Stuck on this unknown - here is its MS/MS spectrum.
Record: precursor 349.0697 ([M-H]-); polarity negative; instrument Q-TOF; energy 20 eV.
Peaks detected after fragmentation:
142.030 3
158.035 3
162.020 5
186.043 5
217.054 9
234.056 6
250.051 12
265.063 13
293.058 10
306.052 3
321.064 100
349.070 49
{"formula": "C16H10N6O4", "rdbe": "15", "smiles": "O=C(Nc1cccc(-c2nnn[nH]2)c1)c1cc2cc([N+](=O)[O-])ccc2o1"}
